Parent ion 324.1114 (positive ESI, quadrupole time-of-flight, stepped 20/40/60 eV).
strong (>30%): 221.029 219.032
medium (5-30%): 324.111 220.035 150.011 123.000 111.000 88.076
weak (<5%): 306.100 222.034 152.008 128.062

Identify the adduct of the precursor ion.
[M+H]+
From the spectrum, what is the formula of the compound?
C15H18ClN3O3
Top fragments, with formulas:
306.100 C15H17ClN3O2+, 219.032 C11H8ClN2O+, 111.000 C6H4Cl+, 88.076 C4H10NO+
Key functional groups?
amide, alcohol, benzene ring, pyrazole, aryl chloride
Best-matching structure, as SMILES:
Cc1nn(-c2ccc(Cl)cc2)cc1C(=O)NC(C)(CO)CO
